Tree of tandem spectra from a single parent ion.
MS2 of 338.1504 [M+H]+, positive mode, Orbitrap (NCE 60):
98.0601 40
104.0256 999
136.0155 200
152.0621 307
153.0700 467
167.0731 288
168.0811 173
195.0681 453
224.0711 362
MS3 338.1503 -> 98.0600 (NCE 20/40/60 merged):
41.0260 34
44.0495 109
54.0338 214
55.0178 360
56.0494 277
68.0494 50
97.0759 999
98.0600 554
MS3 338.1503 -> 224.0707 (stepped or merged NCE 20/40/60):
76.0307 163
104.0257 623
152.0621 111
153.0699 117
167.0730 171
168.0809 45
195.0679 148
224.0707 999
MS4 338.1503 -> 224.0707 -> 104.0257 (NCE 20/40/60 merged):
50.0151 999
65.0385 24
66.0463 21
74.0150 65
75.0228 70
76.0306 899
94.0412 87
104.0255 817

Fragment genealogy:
C19H20N3O3+ -(C14H12N2O2)-> C5H8NO+
C19H20N3O3+ -(C5H10N2O)-> C14H10NO2+ -(C7H6NO)-> C7H4O+
- What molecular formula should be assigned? C19H19N3O3
- Structure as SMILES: O=C1CCN(C(=O)c2ccc(C(=O)Nc3ccccc3)cc2)CCN1
